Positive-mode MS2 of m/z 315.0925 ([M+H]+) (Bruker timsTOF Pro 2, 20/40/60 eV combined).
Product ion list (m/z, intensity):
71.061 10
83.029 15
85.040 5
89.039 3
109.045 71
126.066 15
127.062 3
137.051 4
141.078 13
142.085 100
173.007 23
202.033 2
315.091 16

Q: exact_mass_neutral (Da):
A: 314.0849
Q: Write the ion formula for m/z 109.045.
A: C7H6F+
Q: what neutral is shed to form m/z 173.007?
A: C5H10N4O
Q: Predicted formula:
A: C12H15FN4O3S
Q: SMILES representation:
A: Cc1ccc(S(=O)(=O)NCc2nc(N(C)C)no2)cc1F
